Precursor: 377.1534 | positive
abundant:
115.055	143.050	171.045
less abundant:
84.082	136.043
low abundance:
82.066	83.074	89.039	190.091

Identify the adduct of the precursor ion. [M+H]+
Candidate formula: C19H24N2O4S
Which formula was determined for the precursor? C19H25N2O4S+
Which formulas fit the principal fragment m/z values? 171.045 C11H7O2+, 143.050 C10H7O+, 136.043 C4H10NO2S+, 115.055 C9H7+, 84.082 C5H10N+
Compound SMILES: CCCS(=O)(=O)N1CCC(NC(=O)c2ccc3ccccc3c2O)CC1
MS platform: Bruker timsTOF Pro 2
Collision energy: 60 eV
Collision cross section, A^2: 187.1
